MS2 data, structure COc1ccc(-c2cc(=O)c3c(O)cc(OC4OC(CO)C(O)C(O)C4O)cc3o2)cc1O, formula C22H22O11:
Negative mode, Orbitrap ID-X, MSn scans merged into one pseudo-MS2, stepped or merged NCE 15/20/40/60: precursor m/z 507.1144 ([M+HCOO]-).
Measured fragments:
63.024; 10 (C5H3-)
65.003; 5 (C4HO-)
83.014; 5 (C4H3O2-)
107.014; 11 (C6H3O2-)
133.030; 3 (C8H5O2-)
151.004; 10 (C7H3O4-)
211.040; 3
227.035; 7
255.030; 4 (C14H7O5-)
256.038; 6 (C14H8O5-)
284.032; 100 (C15H8O6-)
299.056; 23 (C16H11O6-)
